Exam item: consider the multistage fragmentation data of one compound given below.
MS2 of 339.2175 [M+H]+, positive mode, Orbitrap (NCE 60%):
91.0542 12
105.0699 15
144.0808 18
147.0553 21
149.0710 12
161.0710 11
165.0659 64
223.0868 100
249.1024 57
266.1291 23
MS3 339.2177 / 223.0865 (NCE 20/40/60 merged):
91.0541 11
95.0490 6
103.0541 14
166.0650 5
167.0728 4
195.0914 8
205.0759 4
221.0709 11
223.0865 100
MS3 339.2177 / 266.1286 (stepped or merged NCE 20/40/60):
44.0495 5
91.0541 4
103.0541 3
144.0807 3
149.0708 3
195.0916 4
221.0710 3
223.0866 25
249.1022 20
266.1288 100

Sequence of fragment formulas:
C20H27N4O+, minus C6H16N2 gives C14H11N2O+
C20H27N4O+, minus C4H11N gives C16H16N3O+
Formula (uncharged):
C20H26N4O
Proposed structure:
C1C(c2ccccc2)NCCN1c1ncccc1C(=O)N(CC)CC
Name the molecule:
N,N-DIETHYL-2-(3-PHENYLPIPERAZIN-1-YL)PYRIDINE-3-CARBOXAMIDE
